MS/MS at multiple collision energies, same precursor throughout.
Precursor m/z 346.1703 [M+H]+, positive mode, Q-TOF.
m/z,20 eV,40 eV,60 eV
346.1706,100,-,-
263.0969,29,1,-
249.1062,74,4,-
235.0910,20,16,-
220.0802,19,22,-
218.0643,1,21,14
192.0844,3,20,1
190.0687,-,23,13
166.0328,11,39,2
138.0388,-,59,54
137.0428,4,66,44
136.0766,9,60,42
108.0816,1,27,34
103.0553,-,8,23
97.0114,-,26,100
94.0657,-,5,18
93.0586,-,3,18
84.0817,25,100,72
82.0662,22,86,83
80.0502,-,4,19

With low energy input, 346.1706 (C17H24N5OS+) is the prominent product ion; with high energy input, 97.0114 (C5H5S+) is.
1. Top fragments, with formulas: 263.0969 C12H15N4OS+, 166.0328 C8H8NOS+, 138.0388 C7H8NS+, 137.0428 C8H9S+, 97.0114 C5H5S+, 84.0817 C5H10N+, 82.0662 C5H8N+, 80.0502 C5H6N+
2. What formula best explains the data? C17H23N5OS
3. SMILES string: C1CNCCC1n1nnc(C(=O)N2CCCC2c2ccsc2)c1C
